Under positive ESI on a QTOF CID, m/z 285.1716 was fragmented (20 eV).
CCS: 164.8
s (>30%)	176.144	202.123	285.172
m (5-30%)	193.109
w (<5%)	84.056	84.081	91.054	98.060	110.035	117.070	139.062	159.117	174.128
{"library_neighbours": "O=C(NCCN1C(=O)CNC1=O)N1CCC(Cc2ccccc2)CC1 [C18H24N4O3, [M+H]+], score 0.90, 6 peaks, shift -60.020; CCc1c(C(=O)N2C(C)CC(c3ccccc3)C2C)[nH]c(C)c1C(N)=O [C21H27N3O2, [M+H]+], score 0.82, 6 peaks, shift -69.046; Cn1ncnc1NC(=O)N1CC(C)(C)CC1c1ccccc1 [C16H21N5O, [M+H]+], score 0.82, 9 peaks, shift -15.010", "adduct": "[M+H]+", "neutral_mass": "284.1637", "candidate_formulas": "C16H20N4O (+2.2 ppm), C15H24O5 (+6.9 ppm), C9H17FN10 (+7.6 ppm), C11H26FN2O3P (-7.7 ppm); 17 CHNOPSFCl formulas within 10 ppm", "formula": "C16H20N4O", "fragments": "202.123 C13H16NO+; 193.109 C9H13N4O+; 176.144 C12H18N+; 110.035 C4H4N3O+; 91.054 C7H7+", "diagnostic_ions": "91.054 = benzyl/tropylium; 84.081 = tetrahydropyridinium (piperidine type)", "smiles": "O=C(Nc1cn[nH]c1)N1CCCCC1Cc1ccccc1"}
